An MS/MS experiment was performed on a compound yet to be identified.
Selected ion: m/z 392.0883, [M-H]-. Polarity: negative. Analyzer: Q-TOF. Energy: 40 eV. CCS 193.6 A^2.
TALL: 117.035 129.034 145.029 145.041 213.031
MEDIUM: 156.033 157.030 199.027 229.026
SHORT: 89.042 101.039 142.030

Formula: C20H15N3O6
Smiles: COc1ccc(-c2nonc2NC(=O)c2cc3ccccc3oc2=O)cc1OC
